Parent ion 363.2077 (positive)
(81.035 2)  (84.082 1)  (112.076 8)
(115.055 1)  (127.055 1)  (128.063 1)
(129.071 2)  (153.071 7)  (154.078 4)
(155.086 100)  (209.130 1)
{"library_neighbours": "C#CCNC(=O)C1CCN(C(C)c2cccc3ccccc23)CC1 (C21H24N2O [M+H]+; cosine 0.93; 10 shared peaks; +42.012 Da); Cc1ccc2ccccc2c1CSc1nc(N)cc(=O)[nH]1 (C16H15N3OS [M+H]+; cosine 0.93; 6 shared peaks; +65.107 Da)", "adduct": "[M+H]+", "candidate_formulas": "C10H25F3N8O3 (+0.7 ppm), C23H26N2O2 (+2.7 ppm), C14H29F3N2O5 (-6.7 ppm); 41 CHNOPSFCl formulas within 10 ppm", "formula": "C23H26N2O2", "smiles": "C1CC(C(=O)NCc2ccco2)CCN1C(C)c1cccc2ccccc12", "instrument": "Bruker timsTOF Pro 2", "collision_energy": "40 eV", "ccs": "190.2"}
